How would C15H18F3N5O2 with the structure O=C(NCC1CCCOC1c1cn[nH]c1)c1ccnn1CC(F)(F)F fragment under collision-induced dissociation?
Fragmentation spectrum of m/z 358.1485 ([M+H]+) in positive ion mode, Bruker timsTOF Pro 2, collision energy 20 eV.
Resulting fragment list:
81.0458,55  97.0656,55  121.0768,352  147.0926,317  153.1029,999  165.1028,937
177.0281,82  358.1497,248
Collision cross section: 180.2
